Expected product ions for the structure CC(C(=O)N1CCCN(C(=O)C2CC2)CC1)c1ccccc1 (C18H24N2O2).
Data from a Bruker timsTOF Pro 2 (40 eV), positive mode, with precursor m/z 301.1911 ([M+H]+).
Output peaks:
77.039: 4 "C6H5+";
79.055: 4 "C6H7+";
98.061: 3 "C5H8NO+";
101.108: 50 "C5H13N2+";
103.055: 4 "C8H7+";
105.071: 100 "C8H9+";
126.092: 23 "C7H12NO+";
169.135: 12 "C9H17N2O+";
233.166: 2 "C14H21N2O+"
